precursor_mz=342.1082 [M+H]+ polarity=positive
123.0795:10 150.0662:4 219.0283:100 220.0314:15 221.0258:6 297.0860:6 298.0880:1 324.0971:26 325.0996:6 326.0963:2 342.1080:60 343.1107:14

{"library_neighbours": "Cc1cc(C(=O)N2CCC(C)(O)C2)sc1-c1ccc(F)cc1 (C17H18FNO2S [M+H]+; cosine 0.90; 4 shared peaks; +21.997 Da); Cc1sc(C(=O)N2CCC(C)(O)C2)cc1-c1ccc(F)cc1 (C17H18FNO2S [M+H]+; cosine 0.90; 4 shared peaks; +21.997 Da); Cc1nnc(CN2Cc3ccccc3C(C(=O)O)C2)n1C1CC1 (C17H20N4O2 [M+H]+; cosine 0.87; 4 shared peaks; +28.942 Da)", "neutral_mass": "341.0998", "formula": "C18H16FN3OS", "fragments": "324.0971 C18H15FN3S+, 219.0283 C12H8FOS+, 150.0662 C7H8N3O+", "smiles": "Cc1nccc(CNC(=O)c2cc(-c3ccc(F)cc3)c(C)s2)n1", "instrument": "Bruker timsTOF Pro 2", "collision_energy": "20 eV", "ccs": "187.0"}
